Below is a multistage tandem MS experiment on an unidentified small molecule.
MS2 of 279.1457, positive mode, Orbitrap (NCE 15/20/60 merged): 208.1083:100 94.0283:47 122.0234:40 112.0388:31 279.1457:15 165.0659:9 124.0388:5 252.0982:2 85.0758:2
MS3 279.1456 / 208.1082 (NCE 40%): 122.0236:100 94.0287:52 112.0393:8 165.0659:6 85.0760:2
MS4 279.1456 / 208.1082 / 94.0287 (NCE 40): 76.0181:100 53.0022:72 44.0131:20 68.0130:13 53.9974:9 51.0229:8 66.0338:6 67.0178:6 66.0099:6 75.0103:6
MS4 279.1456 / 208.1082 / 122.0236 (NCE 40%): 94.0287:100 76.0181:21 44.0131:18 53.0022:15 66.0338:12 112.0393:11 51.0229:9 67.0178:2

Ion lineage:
C13H19N4O3+, minus C3H5NO gives C10H14N3O2+, minus C5H10N2O gives C5H4NO+
C13H19N4O3+, minus C3H5NO gives C10H14N3O2+, minus C4H10N2 gives C6H4NO2+
1. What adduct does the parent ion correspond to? [M+H]+
2. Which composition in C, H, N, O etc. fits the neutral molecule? C13H18N4O3
3. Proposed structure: CCNC(=O)N1CCN(C(=O)c2cncc(O)c2)CC1
